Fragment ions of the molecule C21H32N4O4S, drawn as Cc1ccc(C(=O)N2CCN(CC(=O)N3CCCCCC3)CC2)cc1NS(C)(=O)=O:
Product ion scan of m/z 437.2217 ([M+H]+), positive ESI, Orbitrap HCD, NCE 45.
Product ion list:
> 30 %: 212.038 [C9H10NO3S+]; 310.123 [C14H20N3O3S+]. 5–30 %: 255.080 [C11H15N2O3S+]. ≤ 5 %: 123.024; 133.052 [C8H7NO+]; 176.094 [C10H12N2O+].
